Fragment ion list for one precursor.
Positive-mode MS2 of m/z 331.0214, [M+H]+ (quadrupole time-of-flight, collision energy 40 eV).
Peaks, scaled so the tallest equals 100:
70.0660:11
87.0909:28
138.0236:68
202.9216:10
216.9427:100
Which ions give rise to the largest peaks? 216.9427 C8H7BrCl+, 138.0236 C8H7Cl+, 87.0909 C4H11N2+, 70.0660 C4H8N+
Provide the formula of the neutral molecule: C13H16BrClN2O
double_bond_equivalents: 6
Moieties: amide; primary amine; benzene ring; pyrrolidine; aryl chloride; aryl bromide
Best-matching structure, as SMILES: NC1CCN(C(=O)CCc2cc(Cl)ccc2Br)C1
